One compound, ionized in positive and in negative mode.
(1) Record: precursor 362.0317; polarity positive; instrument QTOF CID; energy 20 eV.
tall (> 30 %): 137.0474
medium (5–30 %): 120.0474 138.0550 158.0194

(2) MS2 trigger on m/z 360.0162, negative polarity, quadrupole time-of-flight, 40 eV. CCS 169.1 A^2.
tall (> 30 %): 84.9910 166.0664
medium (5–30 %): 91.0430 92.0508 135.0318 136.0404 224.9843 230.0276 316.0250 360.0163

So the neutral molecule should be 361.0244 from 362.0317 as [M+H]+, 361.0235 from 360.0162 as [M-H]-.
formula: C14H10F3NO5S
fragments: from the [M+H]+ precursor, 138.0550 C7H8NO2+, 137.0474 C7H7NO2+
smiles: O=C(O)c1cccc(NS(=O)(=O)c2ccccc2OC(F)(F)F)c1
name: 3-[2-(trifluoromethoxy)benzenesulfonamido]benzoic acid
